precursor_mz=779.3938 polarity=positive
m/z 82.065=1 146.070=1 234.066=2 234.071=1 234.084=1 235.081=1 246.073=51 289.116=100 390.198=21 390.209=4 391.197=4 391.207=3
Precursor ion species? [2M+H]+
Monoisotopic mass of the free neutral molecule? 389.1926
Deduce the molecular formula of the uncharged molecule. C18H26F3N3O3
Proposed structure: CCN(CC)C(=O)CN1CCCN(C(=O)c2cc(C)oc2C(F)(F)F)CC1
Instrument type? Bruker timsTOF Pro 2
CE: 60 eV
CCS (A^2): 272.4
